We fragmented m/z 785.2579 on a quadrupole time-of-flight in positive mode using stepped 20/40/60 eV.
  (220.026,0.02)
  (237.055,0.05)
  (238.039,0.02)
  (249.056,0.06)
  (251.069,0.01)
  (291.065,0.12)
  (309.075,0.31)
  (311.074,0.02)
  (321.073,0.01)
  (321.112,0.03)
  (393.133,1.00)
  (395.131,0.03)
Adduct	[2M+H]+
Neutral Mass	392.1251
Formula	C18H21ClN4O4
Smiles	Cc1nc(C(=O)N(CCC(=O)O)C2CCOCC2)nn1-c1ccc(Cl)cc1
